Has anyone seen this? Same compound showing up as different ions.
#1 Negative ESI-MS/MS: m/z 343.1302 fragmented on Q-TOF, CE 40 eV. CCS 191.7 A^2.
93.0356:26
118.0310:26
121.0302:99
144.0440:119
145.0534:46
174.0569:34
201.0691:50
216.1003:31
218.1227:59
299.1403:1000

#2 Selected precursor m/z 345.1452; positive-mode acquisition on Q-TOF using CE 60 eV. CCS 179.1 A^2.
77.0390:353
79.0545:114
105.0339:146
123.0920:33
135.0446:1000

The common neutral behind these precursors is 344.1375 from 343.1302 as [M-H]-, 344.1379 from 345.1452 as [M+H]+.
{"formula": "C18H20N2O5", "fragments": "from the [M+H]+ precursor, 135.0446 C8H7O2+; 105.0339 C7H5O+; 79.0545 C6H7+; 77.0390 C6H5+", "smiles": "OC(=O)c1coc(CN(Cc2ccc3c(c2)OCO3)C2CCCC2)n1", "name": "2-({[(1,3-dioxaindan-5-yl)methyl](cyclopentyl)amino}methyl)-1,3-oxazole-4-carboxylic acid"}
